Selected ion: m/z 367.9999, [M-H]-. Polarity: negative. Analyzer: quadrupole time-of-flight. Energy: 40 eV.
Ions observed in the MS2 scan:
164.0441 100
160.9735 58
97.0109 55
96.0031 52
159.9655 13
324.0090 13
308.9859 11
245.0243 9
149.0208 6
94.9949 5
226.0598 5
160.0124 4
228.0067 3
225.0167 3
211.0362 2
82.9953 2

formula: C11H10F3N3O4S2
name: 5-methyl-4-{[1-methyl-3-(trifluoromethyl)-1H-pyrazol-4-yl]sulfamoyl}thiophene-2-carboxylic acid
smiles: N(c1cn(C)nc1C(F)(F)F)S(=O)(=O)c1cc(C(=O)O)sc1C
